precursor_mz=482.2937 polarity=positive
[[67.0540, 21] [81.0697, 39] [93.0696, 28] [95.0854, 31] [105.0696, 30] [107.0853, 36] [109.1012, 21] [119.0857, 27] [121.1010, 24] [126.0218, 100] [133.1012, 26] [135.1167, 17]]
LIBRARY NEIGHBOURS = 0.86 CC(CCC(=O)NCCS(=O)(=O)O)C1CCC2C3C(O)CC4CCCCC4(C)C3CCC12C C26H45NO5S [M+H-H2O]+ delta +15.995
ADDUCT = [M+H-H2O]+
FORMULA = C26H45NO6S
FRAGMENTS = 126.0218 C2H8NO3S+, 107.0853 C8H11+, 81.0697 C6H9+
RDBE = 5
CLASS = Steroids and steroid derivatives / Bile acids, alcohols and derivatives
NP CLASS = Terpenoids; Steroids
NAME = Taurodeoxycholic acid
SMILES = CC(CCC(=O)NCCS(=O)(=O)O)C1CCC2C3CCC4CC(O)CCC4(C)C3CC(O)C12C
MAIN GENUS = Homo
INSTRUMENT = Orbitrap ID-X
COLLISION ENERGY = NCE 60
